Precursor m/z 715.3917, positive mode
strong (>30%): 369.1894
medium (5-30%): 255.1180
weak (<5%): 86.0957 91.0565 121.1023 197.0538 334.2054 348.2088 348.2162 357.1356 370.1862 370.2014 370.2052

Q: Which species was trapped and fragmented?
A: [2M+Na]+
Q: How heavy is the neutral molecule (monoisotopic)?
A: 346.2005
Q: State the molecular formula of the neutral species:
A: C18H26N4O3
Q: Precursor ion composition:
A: C36H52N8NaO6+
Q: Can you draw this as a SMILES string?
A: CC(C)N(C)C(=O)c1ccc(CNC(=O)N2CCNC(=O)C2C)cc1
Q: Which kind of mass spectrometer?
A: Bruker timsTOF Pro 2
Q: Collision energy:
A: stepped 20/40/60 eV
